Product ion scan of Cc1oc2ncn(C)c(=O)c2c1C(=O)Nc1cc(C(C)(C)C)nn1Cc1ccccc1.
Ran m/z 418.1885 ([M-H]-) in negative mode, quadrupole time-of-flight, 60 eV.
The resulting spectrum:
strong (>30%): 79.019 119.062 [C7H7N2-] 376.153
medium (5-30%): 121.016 132.059 148.087 [C8H10N3-] 228.077 228.087
weak (<5%): 92.050 144.055 [C8H6N3-] 156.045 164.081 190.041 197.107 223.096 254.128 257.093 333.136 377.166
